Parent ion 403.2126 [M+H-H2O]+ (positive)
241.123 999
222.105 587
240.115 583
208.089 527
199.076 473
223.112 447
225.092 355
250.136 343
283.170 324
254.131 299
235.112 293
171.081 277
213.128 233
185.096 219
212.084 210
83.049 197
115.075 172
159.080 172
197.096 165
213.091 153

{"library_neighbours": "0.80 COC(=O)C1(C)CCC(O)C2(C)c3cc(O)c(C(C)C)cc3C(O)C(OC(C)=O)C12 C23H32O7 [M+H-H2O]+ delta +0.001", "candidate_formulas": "C16H30ClFN8O2 (-1.3 ppm), C14H34FN4O7P (+2.3 ppm), C23H32O7 (+2.6 ppm), C19H31F3N4OS (-2.8 ppm), C18H33ClN4O5 (+4.6 ppm); 50 CHNOPSFCl formulas within 5 ppm", "formula": "C23H32O7", "smiles": "c1c(C(C)C)cc2c(c1O)C1(C)C(O)CCC(C)(C(=O)OC)C1C(OC(C)=O)C2O", "instrument": "Orbitrap ID-X", "collision_energy": "NCE 60"}
